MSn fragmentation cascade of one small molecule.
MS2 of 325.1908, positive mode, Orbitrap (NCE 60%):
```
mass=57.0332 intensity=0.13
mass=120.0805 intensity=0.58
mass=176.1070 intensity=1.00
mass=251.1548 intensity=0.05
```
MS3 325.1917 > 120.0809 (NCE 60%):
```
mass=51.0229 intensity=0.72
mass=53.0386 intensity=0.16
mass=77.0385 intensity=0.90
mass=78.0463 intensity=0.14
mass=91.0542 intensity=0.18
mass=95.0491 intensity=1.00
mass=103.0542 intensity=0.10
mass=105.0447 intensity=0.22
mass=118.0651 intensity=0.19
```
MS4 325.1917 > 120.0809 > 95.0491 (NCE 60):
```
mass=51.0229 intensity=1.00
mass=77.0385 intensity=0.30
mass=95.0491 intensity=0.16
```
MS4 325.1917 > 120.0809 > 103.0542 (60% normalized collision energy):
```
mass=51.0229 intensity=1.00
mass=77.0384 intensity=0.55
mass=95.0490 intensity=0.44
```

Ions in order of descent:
C20H25N2O2+ -(C12H15NO2)-> C8H10N+ -(H3N)-> C8H7+
Note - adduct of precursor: [M+H]+
Anyone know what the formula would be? C20H24N2O2
What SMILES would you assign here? CCC(=O)N(CCN(C(=O)CC)c1ccccc1)c1ccccc1
State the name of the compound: N-phenyl-N-[2-(propionylanilino)ethyl]propanamide
